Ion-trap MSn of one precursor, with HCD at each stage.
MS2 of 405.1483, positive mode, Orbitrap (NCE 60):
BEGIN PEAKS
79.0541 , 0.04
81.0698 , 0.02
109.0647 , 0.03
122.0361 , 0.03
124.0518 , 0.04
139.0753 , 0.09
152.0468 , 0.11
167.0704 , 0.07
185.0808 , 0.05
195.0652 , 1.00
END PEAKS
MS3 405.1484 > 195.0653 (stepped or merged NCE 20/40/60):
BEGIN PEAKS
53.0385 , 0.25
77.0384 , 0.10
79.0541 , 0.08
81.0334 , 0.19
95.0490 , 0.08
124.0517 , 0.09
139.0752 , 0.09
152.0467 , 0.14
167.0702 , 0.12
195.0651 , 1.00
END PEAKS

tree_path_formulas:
C20H25N2O5S+ -(C10H14N2OS)-> C10H11O4+
Adduct	[M+H]+
Formula	C20H24N2O5S
Smiles	O=C(N)c1c(NC(=O)c2cc(OC)c(OC)c(OC)c2)sc2c1CCCCC2
